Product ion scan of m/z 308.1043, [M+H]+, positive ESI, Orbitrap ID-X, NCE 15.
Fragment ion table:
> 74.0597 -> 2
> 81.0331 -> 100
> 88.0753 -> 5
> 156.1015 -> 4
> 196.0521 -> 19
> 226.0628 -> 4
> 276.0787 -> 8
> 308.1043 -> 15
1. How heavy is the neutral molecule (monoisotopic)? 307.0975
2. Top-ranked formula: C16H18ClNO3
3. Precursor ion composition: C16H19ClNO3+
4. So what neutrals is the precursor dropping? CH4O (methanol) to 276.0787
5. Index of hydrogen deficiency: 8
6. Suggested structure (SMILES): COCCN(Cc1ccoc1)C(=O)Cc1ccccc1Cl
